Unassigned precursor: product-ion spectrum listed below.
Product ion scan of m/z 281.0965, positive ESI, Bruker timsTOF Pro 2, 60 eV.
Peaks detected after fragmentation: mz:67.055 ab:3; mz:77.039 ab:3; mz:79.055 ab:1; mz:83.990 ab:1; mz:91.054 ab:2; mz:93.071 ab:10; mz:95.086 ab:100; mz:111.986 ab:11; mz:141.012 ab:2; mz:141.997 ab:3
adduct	[M+H]+
formula	C13H16N2O3S
smiles	c1(C(=O)O)csc(CNC(=O)C2CC3CCC2C3)n1
